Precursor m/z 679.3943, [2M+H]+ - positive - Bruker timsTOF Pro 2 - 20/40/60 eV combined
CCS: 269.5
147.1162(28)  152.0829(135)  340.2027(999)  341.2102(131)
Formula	C20H25N3O2
Fragments	340.2027 C20H26N3O2+; 152.0829 C7H10N3O+
Rdbe	10
Smiles	CC(C)Cc1ccc(CCC(=O)N2CCc3nc[nH]c(=O)c3C2)cc1
